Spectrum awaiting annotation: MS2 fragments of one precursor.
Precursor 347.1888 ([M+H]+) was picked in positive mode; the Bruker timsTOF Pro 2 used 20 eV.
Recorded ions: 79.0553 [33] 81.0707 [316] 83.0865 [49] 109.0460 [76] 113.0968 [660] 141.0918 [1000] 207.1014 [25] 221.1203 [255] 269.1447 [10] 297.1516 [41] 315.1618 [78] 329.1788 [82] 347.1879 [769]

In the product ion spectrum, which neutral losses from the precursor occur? H2O (water) to 329.1788; CH4O (methanol) to 315.1618
Elemental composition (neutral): C18H23FN4O2
SMILES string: C(COC)C1(C(=O)Nc2nnn(Cc3ccccc3F)c2C)CCC1
